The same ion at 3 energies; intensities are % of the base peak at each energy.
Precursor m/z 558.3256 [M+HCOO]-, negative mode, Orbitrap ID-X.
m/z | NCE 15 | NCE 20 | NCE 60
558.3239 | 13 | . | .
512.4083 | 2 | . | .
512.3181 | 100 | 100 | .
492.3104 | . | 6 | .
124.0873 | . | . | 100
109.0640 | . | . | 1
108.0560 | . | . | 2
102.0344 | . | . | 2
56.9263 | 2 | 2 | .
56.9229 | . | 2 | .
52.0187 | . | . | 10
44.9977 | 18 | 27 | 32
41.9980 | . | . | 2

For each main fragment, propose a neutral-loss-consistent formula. 512.3181 C29H40F2N5O-
Formula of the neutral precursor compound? C29H41F2N5O
Putative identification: Maraviroc
Please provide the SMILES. Cc1nnc(C(C)C)n1C1CC2CCC(C1)N2CCC(NC(=O)C1CCC(F)(F)CC1)c1ccccc1
